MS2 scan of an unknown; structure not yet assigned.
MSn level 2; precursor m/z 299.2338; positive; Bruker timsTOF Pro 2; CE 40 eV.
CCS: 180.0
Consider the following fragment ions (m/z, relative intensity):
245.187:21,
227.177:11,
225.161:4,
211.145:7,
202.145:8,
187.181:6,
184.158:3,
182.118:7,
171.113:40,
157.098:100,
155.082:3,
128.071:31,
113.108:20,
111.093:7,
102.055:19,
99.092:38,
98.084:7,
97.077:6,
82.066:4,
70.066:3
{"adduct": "[M+H]+", "formula": "C16H30N2O3", "smiles": "CC(C)(C)C(O)CN1CCN(C(=O)COCC2CC2)CC1", "name": "2-(cyclopropylmethoxy)-1-[4-(2-hydroxy-3,3-dimethylbutyl)piperazin-1-yl]ethan-1-one"}
